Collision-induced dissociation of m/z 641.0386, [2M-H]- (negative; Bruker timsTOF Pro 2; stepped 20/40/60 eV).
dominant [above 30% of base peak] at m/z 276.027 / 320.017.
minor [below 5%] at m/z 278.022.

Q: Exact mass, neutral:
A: 321.0238
Q: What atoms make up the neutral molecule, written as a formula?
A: C12H13ClFNO4S
Q: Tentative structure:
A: CCN(C1CC1)S(=O)(=O)c1cc(F)c(Cl)c(C(=O)O)c1
